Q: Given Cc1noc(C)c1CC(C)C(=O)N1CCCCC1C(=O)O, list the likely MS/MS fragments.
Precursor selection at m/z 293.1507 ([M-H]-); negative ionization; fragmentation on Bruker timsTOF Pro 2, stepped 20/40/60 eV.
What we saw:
tall (> 30 %) at m/z 293.151 [C15H21N2O4-] 128.071 [C6H10NO2-].
medium (5–30 %) at m/z 164.071 [C9H10NO2-] 140.108 [C8H14NO-] 208.134 [C12H18NO2-] 249.160 [C14H21N2O2-].
short (≤ 5 %) at m/z 96.045 [C5H6NO-] 123.044 [C7H7O2-] 152.108 [C9H14NO-].
CCS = 170.5
